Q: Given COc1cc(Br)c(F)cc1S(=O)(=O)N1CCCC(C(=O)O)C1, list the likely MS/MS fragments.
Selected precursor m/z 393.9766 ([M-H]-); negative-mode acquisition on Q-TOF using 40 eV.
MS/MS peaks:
mz,intensity
78.9194,44
146.0283,2
148.0442,8
188.9351,6
202.9498,3
203.9234,10
236.9032,17
238.0320,4
244.8970,2
251.8896,2
252.8968,4
253.9965,2
262.9051,3
266.9113,13
281.9230,21
286.0250,5
317.9605,10
349.9860,100
Collision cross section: 170.7
